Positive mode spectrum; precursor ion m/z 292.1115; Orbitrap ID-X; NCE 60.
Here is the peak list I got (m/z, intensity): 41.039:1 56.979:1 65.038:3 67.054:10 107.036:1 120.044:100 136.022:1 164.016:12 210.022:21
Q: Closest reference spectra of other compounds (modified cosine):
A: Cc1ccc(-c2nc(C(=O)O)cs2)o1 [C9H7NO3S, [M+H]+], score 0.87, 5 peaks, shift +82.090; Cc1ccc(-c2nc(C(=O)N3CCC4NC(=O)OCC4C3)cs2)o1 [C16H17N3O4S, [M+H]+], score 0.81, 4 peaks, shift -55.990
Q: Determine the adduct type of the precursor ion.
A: [M+H]+
Q: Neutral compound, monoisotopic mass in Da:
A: 291.1041
Q: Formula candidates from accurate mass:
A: C14H17N3O2S (+0.3 ppm), C9H20F2NO5P (-1.7 ppm), C10H20ClF2NO4 (-2.3 ppm), C11H18FN3O3S (-3.7 ppm), C9H12F3N7O (-4.5 ppm); 18 CHNOPSFCl formulas within 5 ppm
Q: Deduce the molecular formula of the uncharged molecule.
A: C14H17N3O2S
Q: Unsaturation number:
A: 8
Q: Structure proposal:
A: Cc1ccc(-c2nc(C(=O)NCC(N)C3CC3)cs2)o1
